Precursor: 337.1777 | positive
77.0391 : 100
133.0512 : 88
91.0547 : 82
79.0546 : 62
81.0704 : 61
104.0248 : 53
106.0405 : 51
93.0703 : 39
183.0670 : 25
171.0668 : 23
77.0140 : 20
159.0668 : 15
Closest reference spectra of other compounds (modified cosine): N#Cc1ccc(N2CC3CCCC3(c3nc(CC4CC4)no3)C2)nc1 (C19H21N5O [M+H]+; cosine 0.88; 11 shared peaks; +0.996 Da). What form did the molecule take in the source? [M+H]+. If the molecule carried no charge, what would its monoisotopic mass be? 336.1699. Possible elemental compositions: C20H23F3O (+1.0 ppm), C18H20N6O (+1.7 ppm), C10H21F5N6O (+2.2 ppm), C23H22F2 (+4.4 ppm), C20H26F2S (-5.7 ppm); 41 CHNOPSFCl formulas within 10 ppm. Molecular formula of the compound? C18H20N6O. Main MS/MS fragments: 133.0512 C6H5N4+; 104.0248 C5H2N3+; 91.0547 C7H7+; 81.0704 C6H9+; 79.0546 C6H7+. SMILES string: N#Cc1cnc(N2CC3CCCC3(c3nc(CC4CC4)no3)C2)cn1. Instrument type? Bruker timsTOF Pro 2. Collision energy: 60 eV. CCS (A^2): 182.8.
